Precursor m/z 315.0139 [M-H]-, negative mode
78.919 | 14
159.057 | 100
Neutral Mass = 316.0211
Formula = C15H13BrN2O
Smiles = CC1(c2ccc(Br)cc2)NC(=O)c2ccccc2N1
Instrument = Orbitrap ID-X
Collision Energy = NCE 30
